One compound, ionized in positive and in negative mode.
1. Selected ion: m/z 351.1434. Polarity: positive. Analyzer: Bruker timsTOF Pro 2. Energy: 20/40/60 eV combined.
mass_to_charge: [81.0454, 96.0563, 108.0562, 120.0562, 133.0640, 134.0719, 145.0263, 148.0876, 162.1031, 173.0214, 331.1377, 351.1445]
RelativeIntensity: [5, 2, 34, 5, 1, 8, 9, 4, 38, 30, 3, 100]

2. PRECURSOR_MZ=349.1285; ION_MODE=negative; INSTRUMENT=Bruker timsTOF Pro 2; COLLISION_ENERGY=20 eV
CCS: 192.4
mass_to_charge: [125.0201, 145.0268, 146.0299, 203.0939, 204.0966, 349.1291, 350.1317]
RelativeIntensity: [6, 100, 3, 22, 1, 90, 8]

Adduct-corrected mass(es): 350.1361 from 351.1434 as [M+H]+, 350.1358 from 349.1285 as [M-H]-.
FORMULA	C17H17F3N4O
FRAGMENTS	from the [M+H]+ precursor, 331.1377 C17H17F2N4O+; 173.0214 C8H4F3O+; 162.1031 C9H12N3+; 145.0263 C7H4F3+; 108.0562 C5H6N3+
SMILES	O=C(NCC1CCCN1c1cccnn1)c1cccc(C(F)F)c1F
